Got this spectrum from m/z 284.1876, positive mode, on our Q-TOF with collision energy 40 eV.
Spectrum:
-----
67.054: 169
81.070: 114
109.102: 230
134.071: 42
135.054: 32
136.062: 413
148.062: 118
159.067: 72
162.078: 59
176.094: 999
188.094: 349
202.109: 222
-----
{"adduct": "[M+H]+", "precursor_ion": "C16H22N5+", "fragments": "188.094 C9H10N5+, 176.094 C8H10N5+, 136.062 C5H6N5+", "formula": "C16H21N5", "groups": "aniline nitrogen, imidazole, pyrimidine", "smiles": "c1nc(NC2CC23CCCCC3)c2ncn(C3CC3)c2n1"}
